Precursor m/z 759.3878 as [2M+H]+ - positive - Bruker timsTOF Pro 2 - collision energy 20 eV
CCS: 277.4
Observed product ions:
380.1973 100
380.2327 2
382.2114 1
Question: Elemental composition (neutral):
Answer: C22H25N3O3
Question: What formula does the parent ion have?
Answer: C44H51N6O6+
Question: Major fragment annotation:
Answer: 380.1973 C22H26N3O3+
